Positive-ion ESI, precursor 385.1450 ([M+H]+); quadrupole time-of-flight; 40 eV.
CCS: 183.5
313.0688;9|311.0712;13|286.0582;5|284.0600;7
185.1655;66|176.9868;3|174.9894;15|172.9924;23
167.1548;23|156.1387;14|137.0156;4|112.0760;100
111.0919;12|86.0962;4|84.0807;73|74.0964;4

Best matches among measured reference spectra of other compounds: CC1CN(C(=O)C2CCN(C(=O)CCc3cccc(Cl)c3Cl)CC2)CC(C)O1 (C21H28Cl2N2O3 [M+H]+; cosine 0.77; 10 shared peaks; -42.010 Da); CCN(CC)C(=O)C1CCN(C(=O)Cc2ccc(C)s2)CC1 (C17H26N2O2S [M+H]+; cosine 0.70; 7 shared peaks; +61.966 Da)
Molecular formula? C19H26Cl2N2O2
Fragment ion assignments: 185.1655 C10H21N2O+; 112.0760 C6H10NO+; 84.0807 C5H10N+
In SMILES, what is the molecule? C(NC(=O)C1CCCN(C(=O)CCc2cccc(Cl)c2Cl)C1)C(C)C
